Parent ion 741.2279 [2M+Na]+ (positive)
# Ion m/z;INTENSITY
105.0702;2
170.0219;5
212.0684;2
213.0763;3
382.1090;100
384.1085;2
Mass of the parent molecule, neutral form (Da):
359.1191
Give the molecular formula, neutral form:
C19H21NO4S
Can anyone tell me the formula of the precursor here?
C38H42N2NaO8S2+
Key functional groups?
sulfonamide; benzene ring; pyrrolidine
Which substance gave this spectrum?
2-(1,3-dioxaindan-5-yl)-1-[(3-methylphenyl)methanesulfonyl]pyrrolidine
Connectivity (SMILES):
Cc1cccc(CS(=O)(=O)N2CCCC2c2ccc3c(c2)OCO3)c1
Instrument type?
Bruker timsTOF Pro 2
CE:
60 eV
CCS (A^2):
250.2
